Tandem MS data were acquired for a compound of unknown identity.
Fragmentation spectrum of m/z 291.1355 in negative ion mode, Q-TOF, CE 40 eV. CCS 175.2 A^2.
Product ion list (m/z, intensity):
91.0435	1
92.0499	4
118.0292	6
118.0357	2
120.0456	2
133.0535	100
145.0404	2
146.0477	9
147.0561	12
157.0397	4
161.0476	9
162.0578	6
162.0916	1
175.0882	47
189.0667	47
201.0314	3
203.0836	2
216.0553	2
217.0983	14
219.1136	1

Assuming [M-H]-, what neutral mass results? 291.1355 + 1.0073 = 292.1428 Da.
Only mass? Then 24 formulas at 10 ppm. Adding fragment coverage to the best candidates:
C15H20N2O4 +1.6 ppm, 98%
C16H16N6 -3.0 ppm, 69%
C9H21N6O3P +5.1 ppm, 90%
C13H17FN6O -6.9 ppm, 96%
C8H17FN8O3 +6.9 ppm, 92%
For C15H20N2O4, m/z 162.0578 corresponds to C9H8NO2-; C13H17FN6O offers no such fragment.
The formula C15H20N2O4 best accounts for the observed fragments, at +1.6 ppm and RDBE 7.
Assign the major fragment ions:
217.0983 C12H13N2O2-, loss of C3H6O2
189.0667 C10H9N2O2-, loss of C5H10O2
175.0882 C10H11N2O-, loss of C5H8O3
147.0561 C8H7N2O-, loss of C7H12O3
133.0535 C8H7NO-, loss of C7H12NO3
Output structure CCOC(=O)CN(CC)C(=O)c1ccc(NC(C)=O)cc1, formula C15H20N2O4.
